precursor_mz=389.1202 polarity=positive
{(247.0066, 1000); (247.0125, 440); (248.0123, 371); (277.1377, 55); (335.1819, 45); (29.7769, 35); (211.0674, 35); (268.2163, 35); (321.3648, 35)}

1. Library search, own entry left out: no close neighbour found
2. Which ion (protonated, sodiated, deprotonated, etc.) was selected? [M+H]+
3. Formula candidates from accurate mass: C19H21ClN4OS (+1.2 ppm), C20H16N6OS (+5.9 ppm), C18H18FN4O3P (+7.4 ppm); 162 CHNOPSFCl formulas within 10 ppm
4. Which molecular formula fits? C19H21ClN4OS
5. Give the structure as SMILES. CNC(=O)C1CCN(Cc2c(-c3ccc(Cl)cc3)nc3sccn23)CC1
6. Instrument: Bruker timsTOF Pro 2
7. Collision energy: 20 eV
8. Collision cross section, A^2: 254.8
